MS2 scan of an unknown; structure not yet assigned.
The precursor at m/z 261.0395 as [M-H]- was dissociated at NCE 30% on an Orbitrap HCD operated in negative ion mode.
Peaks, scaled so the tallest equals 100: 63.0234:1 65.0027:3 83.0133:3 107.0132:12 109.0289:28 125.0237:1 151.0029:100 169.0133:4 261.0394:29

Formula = C13H10O6
Groups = ketone; phenol; benzene ring
Name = Maclurin
Smiles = O=C(c1ccc(O)c(O)c1)c1c(O)cc(O)cc1O
